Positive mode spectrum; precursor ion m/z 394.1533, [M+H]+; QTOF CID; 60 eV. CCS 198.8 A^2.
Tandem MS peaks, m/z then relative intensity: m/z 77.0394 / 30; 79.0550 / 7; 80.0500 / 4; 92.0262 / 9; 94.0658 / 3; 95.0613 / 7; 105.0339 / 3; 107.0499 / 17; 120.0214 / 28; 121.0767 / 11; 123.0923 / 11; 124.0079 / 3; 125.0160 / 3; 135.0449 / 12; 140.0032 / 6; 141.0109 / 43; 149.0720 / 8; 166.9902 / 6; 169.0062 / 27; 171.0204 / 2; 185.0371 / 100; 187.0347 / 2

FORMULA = C19H24ClN3O4
SMILES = COc1cc(CNC(=O)c2c3c(nn2C)C(C)OC(C)C3)cc(Cl)c1OC
